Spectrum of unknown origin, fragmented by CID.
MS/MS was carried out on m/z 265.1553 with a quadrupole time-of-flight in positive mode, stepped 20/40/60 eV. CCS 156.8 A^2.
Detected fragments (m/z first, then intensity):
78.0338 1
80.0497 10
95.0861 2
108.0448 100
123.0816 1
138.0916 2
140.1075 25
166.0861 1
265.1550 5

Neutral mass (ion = [M+H]+): 265.1553 - 1.0073 = 264.1480 Da.
At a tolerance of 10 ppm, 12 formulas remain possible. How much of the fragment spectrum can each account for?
C11H21FN2O4 -1.9 ppm, 20%
C14H20N2O3 +2.4 ppm, 100%
C8H21N6O2P +6.3 ppm, 29%
Looks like C14H20N2O3 is the answer: fragments fit, +2.4 ppm, RDBE 6.
The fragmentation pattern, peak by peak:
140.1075 C8H14NO+, loss of C6H7NO2
108.0448 C6H6NO+, loss of C8H15NO2
80.0497 C5H6N+, loss of C9H15NO3
Everything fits 3-[1-(1-methyl-1H-pyrrole-2-carbonyl)piperidin-2-yl]propanoic acid, C14H20N2O3, SMILES C(CC1CCCCN1C(=O)c1cccn1C)C(=O)O.
